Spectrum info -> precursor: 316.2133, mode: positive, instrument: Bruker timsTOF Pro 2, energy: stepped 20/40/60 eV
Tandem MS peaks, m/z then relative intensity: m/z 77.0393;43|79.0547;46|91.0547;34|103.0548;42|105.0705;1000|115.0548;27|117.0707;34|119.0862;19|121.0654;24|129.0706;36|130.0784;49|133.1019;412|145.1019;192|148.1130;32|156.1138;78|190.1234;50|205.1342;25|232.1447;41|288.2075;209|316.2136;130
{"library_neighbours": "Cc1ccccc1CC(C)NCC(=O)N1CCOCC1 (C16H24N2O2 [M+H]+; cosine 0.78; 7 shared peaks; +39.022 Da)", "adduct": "[M+H]+", "formula": "C17H25N5O", "fragments": "190.1234 C12H16NO+; 133.1019 C10H13+; 130.0784 C10H10+; 105.0705 C8H9+; 79.0547 C6H7+", "diagnostic_ions": "91.0547 = benzyl/tropylium; 77.0393 = phenyl", "smiles": "c1(CC(C)NC(=O)Cn2nnnc2C(C)(C)C)ccccc1C"}
